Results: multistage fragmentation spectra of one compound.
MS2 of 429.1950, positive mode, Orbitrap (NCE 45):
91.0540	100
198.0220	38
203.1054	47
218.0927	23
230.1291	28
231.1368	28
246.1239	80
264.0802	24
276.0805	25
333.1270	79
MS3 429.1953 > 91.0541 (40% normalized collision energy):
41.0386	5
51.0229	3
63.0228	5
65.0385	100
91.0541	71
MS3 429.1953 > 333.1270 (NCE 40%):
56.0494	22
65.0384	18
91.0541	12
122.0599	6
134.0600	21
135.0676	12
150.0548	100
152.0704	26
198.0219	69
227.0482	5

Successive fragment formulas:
C22H29N4O3S+ -(C15H22N4O3S)-> C7H7+
Q: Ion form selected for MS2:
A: [M+H]+
Q: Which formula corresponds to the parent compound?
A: C22H28N4O3S
Q: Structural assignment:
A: CCN(Cc1ccccc1)S(=O)(=O)c1c(C)c(-c2nnc(C3CCC3)o2)n(C)c1C
Q: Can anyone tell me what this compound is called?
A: N-benzyl-5-(5-cyclobutyl-1,3,4-oxadiazol-2-yl)-N-ethyl-1,2,4-trimethyl-1H-pyrrole-3-sulfonamide
